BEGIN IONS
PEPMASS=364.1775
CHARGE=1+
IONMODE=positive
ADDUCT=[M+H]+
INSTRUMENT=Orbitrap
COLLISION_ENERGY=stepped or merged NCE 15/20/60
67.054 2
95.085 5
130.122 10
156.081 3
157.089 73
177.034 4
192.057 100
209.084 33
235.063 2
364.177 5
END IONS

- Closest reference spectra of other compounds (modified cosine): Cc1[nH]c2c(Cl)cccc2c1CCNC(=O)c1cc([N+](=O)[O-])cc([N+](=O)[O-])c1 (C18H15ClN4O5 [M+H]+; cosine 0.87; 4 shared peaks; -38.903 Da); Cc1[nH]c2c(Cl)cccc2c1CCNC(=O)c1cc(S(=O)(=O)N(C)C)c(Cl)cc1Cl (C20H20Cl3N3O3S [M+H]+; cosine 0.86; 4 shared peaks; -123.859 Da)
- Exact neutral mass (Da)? 363.1714
- Molecular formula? C19H26ClN3O2
- Major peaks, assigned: 209.084 C11H14ClN2+; 192.057 C11H11ClN+; 157.089 C11H11N+
- Which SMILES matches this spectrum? Cn1cc(CCNC(=O)NC2CCC(CO)CC2)c2ccc(Cl)cc21
